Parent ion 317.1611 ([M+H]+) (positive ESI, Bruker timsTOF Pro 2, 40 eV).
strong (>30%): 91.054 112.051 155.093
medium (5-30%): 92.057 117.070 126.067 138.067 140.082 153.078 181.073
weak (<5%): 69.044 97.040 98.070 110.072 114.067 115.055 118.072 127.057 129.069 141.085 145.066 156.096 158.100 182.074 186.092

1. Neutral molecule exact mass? 316.1535
2. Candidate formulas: C8H22ClFN8O2 (0.0 ppm), C16H20N4O3 (+0.9 ppm), C11H23F3N4OS (-2.0 ppm), C13H26F2O4S (+5.8 ppm), C14H19F3N4O (+8.6 ppm); 37 CHNOPSFCl formulas within 10 ppm
3. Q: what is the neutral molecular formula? C16H20N4O3
4. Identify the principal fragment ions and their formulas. 181.073 C7H9N4O2+, 155.093 C6H11N4O+, 117.070 C9H9+, 112.051 C4H6N3O+, 91.054 C7H7+
5. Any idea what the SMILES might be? C(=O)(C(O)CCc1ccccc1)N1CCn2c(nn(C)c2=O)C1
